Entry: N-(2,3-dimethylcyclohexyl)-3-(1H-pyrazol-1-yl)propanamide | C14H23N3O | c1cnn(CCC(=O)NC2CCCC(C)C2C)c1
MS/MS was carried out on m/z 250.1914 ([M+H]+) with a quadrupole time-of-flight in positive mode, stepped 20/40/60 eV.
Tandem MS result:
72.0460 7 C3H6NO+
111.1177 8 C8H15+
123.0564 44 C6H7N2O+
182.1550 100 C11H20NO+
250.1920 31 C14H24N3O+
